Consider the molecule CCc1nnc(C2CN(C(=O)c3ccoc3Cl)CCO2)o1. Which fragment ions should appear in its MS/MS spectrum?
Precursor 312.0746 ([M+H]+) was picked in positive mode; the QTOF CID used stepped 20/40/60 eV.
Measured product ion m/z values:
Mass|INTENSITY|Ion
72.9851|8|C3H2Cl+
86.9643|13|
100.9798|3|C4H2ClO+
128.9744|100|C5H2ClO2+
172.0167|23|C7H7ClNO2+
182.0932|4|C8H12N3O2+
214.0273|4|C9H9ClNO3+
312.0752|27|C13H15ClN3O4+
